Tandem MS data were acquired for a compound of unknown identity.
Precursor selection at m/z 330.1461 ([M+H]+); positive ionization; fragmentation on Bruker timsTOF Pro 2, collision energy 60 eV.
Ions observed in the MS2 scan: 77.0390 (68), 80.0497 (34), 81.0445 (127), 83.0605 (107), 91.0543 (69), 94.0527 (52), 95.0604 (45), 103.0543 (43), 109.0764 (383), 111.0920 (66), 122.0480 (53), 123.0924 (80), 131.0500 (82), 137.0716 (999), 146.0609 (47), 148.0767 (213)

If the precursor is [M+H]+, then M = 330.1461 - 1.0073 = 329.1388 Da.
formula_candidates=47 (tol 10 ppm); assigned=C17H19N3O4; error=+3.9 ppm; rdbe=10
Key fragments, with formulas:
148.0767 C9H10NO+, loss of C8H10N2O3
137.0716 C7H9N2O+, loss of C10H11NO3
131.0500 C9H7O+, loss of C8H13N3O3
109.0764 C6H9N2+, loss of C11H11NO4
91.0543 C7H7+, loss of C10H13N3O4; benzyl/tropylium
83.0605 C4H7N2+, loss of C13H13NO4
81.0445 C4H5N2+, loss of C13H15NO4
Bond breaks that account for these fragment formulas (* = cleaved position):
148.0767 *C1c2ccccc2OCCN1*
137.0716 *C(=O)c1cc(CC)nn1C
109.0764 *c1cc(CC)nn1C
83.0605 *c1cc(*)n(C)n1
The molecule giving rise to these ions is C1(C(=O)O)c2ccccc2OCCN1C(=O)c1cc(CC)nn1C (C17H19N3O4).
